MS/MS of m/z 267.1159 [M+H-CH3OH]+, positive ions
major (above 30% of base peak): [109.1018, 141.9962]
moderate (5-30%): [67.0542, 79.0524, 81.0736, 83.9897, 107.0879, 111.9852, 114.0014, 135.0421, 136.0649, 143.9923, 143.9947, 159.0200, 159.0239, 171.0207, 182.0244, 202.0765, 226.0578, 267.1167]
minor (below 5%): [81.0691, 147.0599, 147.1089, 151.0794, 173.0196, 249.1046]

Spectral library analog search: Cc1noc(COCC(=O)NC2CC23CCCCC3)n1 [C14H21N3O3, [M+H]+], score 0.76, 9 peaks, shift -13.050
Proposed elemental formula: C14H22N2O3S
Unsaturation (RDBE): 5
Proposed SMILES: CCC1(CC)C(NC(=O)c2csc(CO)n2)CC1OC
Which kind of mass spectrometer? Bruker timsTOF Pro 2
Energy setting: 20/40/60 eV combined
CCS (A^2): 161.6
